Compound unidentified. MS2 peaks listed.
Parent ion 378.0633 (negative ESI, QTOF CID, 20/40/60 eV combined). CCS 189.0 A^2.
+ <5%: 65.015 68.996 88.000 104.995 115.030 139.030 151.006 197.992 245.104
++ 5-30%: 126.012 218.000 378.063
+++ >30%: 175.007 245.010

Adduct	[M-H]-
Precursor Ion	C18H12ClF3N3O-
Fragments	245.010 C10H5ClF3N2-, 175.007 C9H4ClN2-
Formula	C18H13ClF3N3O
Smiles	c1cccc(NC(=O)c2cnn(-c3ccc(Cl)cc3)c2C(F)(F)F)c1C
